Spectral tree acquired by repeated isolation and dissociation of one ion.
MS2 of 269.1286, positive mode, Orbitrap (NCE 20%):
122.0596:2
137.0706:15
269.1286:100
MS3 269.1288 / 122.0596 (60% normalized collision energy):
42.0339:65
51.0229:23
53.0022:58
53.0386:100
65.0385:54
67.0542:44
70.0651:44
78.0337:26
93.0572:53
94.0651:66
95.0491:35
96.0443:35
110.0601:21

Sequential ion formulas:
C16H17N2O2+, minus C9H9NO gives C7H8NO+
Adduct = [M+H]+
Formula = C16H16N2O2
Smiles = c1nc(C)ccc1C(=O)NC1c2ccccc2CC1O
